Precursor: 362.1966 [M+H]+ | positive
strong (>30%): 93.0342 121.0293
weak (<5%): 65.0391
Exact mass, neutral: 361.1889
Determine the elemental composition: C20H27NO5
Elemental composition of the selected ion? C20H28NO5+
Structure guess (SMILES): O=C(O)CCN(C(=O)c1ccc(OC2CCCC2)cc1)C1CCOCC1
Instrument: Bruker timsTOF Pro 2
CE: 60 eV
Collision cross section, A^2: 193.7
